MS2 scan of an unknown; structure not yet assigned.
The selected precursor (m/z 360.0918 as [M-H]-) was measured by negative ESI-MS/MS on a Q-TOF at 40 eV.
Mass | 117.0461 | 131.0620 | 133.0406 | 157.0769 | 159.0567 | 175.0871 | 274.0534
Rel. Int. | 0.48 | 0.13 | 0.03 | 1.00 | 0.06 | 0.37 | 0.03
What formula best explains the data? C18H17ClFN3O2
Report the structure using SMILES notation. CC1(C)C(=O)Nc2ccccc2N1C(=O)CNc1ccc(F)c(Cl)c1
